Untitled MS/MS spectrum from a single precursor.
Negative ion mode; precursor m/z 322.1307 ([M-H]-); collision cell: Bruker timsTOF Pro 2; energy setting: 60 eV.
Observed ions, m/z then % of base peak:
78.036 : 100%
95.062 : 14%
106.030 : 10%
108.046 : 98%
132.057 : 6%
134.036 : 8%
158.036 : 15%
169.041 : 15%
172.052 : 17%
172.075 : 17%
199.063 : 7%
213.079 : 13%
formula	C17H17N5O2
smiles	Cc1cc(C)n(-c2ccc(NC(=O)c3ccc(CO)nc3)cn2)n1
